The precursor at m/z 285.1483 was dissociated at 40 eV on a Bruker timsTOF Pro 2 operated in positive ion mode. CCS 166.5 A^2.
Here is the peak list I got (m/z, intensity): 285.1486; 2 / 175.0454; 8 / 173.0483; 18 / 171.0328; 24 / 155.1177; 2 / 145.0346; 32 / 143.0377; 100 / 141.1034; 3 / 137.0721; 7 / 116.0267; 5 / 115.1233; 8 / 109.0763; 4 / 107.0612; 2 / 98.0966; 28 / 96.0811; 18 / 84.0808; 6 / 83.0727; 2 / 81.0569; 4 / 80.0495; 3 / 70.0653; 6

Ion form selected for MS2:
[M+H]+
Molecular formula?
C13H21ClN4O
2D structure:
Cc1nn(CC(=O)NCC2CCN(C)C2)c(C)c1Cl
What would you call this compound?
2-(4-chloro-3,5-dimethyl-1H-pyrazol-1-yl)-N-[(1-methylpyrrolidin-3-yl)methyl]acetamide
